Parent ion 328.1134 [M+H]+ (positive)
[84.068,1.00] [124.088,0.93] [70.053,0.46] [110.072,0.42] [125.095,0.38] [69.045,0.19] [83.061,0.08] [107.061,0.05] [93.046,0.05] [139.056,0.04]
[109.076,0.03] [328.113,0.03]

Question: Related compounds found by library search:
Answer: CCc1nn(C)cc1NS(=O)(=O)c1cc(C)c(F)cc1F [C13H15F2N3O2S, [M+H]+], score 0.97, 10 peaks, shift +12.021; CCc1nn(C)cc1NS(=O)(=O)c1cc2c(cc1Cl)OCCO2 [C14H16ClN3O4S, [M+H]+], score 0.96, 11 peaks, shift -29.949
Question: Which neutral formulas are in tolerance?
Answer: C9H22ClN7S2 (-1.7 ppm), C14H18FN3O3S (+2.5 ppm), C11H16F3N3O5 (+5.9 ppm), C15H19FNO4P (+7.8 ppm); 58 CHNOPSFCl formulas within 10 ppm
Question: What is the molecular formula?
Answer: C14H18FN3O3S
Question: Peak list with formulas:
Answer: 139.056 C8H8FO+, 110.072 C5H8N3+, 107.061 C6H7N2+, 83.061 C4H7N2+
Question: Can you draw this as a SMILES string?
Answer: CCc1nn(C)cc1NS(=O)(=O)c1ccc(OC)c(F)c1C
Question: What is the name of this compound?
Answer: N-(3-ethyl-1-methyl-1H-pyrazol-4-yl)-3-fluoro-4-methoxy-2-methylbenzene-1-sulfonamide
Question: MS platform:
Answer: Bruker timsTOF Pro 2
Question: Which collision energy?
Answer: 40 eV
Question: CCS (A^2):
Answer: 176.8
